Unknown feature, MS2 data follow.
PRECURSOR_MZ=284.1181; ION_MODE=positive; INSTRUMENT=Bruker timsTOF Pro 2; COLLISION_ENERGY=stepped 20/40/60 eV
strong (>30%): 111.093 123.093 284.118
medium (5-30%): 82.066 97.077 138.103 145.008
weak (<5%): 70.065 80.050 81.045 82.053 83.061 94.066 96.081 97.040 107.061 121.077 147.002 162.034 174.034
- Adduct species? [M+H]+
- Neutral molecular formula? C11H17N5O2S
- Connectivity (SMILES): Cn1cc(S(=O)(=O)NCc2c(C)nn(C)c2C)cn1
- Identify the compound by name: 1-methyl-N-[(1,3,5-trimethyl-1H-pyrazol-4-yl)methyl]-1H-pyrazole-4-sulfonamide
